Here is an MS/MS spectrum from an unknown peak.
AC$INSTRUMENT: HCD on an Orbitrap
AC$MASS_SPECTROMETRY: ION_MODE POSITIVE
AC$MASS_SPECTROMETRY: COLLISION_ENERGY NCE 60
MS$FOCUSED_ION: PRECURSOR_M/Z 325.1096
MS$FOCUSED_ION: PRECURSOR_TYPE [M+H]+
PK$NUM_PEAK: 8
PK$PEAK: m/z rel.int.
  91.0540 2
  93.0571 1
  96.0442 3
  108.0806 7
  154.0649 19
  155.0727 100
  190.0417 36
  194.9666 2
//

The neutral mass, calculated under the [M+H]+ assumption, is 325.1096 - 1.0073 = 324.1023 Da.
Elemental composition C19H17ClN2O (-1.9 ppm, RDBE 12), picked from 33 formulas within 5 ppm.
Sub-formulas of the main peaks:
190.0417 C11H9ClN+, loss of C8H9NO
155.0727 C11H9N+, loss of C8H9ClNO
154.0649 C11H8N+, loss of C8H10ClNO
108.0806 C7H10N+, loss of C12H8ClNO
Assign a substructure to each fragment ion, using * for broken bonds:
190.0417 *Cc1cccn1-c1ccc(Cl)cc1
155.0727 *Cc1cccn1-c1ccc(*)cc1
154.0649 *Cc1cccn1-c1ccc(*)cc1
108.0806 *Nc1ccccc1C
The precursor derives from 2-[1-(4-chlorophenyl)-1H-pyrrol-2-yl]-N-(2-methylphenyl)acetamide (C19H17ClN2O), SMILES Cc1ccccc1NC(=O)Cc1cccn1-c1ccc(Cl)cc1.
